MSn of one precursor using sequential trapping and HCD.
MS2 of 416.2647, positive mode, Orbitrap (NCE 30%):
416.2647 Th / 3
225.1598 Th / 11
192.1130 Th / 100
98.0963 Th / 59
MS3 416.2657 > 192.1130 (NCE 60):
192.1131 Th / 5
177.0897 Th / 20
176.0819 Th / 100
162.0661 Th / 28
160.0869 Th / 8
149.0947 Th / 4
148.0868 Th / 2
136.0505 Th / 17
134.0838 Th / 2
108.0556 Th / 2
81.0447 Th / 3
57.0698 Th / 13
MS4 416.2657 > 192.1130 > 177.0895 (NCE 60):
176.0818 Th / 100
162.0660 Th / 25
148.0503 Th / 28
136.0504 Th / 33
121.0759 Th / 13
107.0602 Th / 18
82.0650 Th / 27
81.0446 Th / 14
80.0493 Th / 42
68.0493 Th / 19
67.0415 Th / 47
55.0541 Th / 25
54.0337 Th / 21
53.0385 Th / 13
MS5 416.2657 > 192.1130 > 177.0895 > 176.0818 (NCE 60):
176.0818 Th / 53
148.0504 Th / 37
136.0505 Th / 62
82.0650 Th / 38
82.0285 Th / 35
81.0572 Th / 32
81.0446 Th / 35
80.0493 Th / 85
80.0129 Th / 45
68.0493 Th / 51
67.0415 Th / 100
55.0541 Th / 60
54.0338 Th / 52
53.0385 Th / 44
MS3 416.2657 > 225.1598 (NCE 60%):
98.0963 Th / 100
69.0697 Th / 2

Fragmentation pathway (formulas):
C22H34N5O3+ -(C12H20N2O2)-> C10H14N3O+ -(CH3)-> C9H11N3O+ -(H)-> C9H10N3O+
C22H34N5O3+ -(C10H13N3O)-> C12H21N2O2+
Adduct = [M+H]+
Formula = C22H33N5O3
Smiles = CC(C)(C)c1cn2nc(OCC3CCN(C(=O)NC4CCOCC4)CC3)ccc2n1
